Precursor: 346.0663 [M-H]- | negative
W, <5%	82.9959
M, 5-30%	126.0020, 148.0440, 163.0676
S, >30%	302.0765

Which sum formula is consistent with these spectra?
C16H14FN3O3S
Peak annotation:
302.0765 C15H13FN3OS-; 163.0676 C9H8FN2-; 126.0020 C5H4NOS-
2D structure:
Cn1c(CCNC(=O)c2ccc(C(=O)O)s2)nc2c(F)cccc21
Instrument:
Bruker timsTOF Pro 2
Which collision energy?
stepped 20/40/60 eV
CCS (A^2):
189.7
